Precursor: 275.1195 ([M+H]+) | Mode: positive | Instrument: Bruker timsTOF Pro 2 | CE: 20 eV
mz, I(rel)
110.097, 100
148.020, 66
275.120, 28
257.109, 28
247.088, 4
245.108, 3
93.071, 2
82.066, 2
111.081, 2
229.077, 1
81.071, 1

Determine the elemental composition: C15H15FN2O2. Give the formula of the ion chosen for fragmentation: C15H16FN2O2+. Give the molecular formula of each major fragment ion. 257.109 C15H14FN2O+; 148.020 C8H3FNO+; 110.097 C7H12N+. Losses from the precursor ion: H2O (water) to 257.109. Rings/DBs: 9. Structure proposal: Fc1ccc(C(=O)N2CCCC3OCCC32)cc1C#N.
